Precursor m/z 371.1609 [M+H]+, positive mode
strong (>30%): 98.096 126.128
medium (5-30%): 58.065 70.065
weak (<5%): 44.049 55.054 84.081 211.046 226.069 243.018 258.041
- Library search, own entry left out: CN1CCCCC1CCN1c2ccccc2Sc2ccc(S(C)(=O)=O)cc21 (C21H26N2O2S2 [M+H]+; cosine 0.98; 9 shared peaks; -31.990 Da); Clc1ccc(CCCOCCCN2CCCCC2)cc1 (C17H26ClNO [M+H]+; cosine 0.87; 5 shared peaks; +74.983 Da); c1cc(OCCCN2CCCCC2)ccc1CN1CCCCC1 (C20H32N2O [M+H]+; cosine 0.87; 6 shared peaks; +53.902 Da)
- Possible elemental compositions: C21H26N2S2 (-0.3 ppm), C12H24ClFN6O4 (+1.3 ppm), C11H27N6O4PS (-4.3 ppm), C15H23ClN6O3 (+4.3 ppm), C12H27ClN6O3S (-4.8 ppm); 41 CHNOPSFCl formulas within 5 ppm
- Which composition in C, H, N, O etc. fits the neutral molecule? C21H26N2S2
- Determine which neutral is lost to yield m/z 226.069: C7H15NS
- Propose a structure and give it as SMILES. S(C)c1ccc2c(c1)N(CCC1CCCCN1C)c1ccccc1S2
- Instrument: Orbitrap ID-X
- Energy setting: NCE 60%
